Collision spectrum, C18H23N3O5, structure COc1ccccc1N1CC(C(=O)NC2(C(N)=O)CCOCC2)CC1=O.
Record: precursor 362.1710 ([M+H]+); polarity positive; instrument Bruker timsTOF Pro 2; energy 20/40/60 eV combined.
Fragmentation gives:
100.076: 16; 120.045: 16; 121.053: 21; 136.076: 72; 162.092: 17; 190.087: 14; 317.151: 100; 345.146: 37
